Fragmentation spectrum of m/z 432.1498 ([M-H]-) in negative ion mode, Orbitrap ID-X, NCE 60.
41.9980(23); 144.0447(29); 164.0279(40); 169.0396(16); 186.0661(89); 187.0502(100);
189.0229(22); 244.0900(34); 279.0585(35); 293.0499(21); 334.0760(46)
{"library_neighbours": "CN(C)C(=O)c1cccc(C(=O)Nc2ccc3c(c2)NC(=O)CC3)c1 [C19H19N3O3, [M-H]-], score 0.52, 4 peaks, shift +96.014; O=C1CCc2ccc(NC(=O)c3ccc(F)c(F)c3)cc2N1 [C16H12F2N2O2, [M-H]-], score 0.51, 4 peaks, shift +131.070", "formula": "C23H23N5O2S", "fragments": "334.0760 C17H12N5OS-, 41.9980 CNO-", "diagnostic_ions": "41.9980 = cyanate", "smiles": "CC(C)(C)CC(=O)Nc1cc(-c2cccs2)nn1-c1nc(=O)cc(-c2ccccc2)[nH]1"}
